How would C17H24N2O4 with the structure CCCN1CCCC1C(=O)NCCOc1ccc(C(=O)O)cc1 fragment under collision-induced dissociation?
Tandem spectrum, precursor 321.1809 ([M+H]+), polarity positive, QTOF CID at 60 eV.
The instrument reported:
68.051	3	C4H6N+
70.066	52	C4H8N+
84.081	5	C5H10N+
112.113	100	C7H14N+
